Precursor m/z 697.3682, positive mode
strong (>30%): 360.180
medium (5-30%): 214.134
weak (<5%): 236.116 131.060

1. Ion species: [2M+Na]+
2. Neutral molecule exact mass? 337.1903
3. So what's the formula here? C19H23N5O
4. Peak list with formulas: 360.180 C19H23N5NaO+; 214.134 C13H16N3+
5. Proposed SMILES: c1ccn2cc(CN3CCCCC3c3nnc(C4CCC4)o3)nc2c1
6. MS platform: Bruker timsTOF Pro 2
7. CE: 20/40/60 eV combined
8. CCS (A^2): 258.1
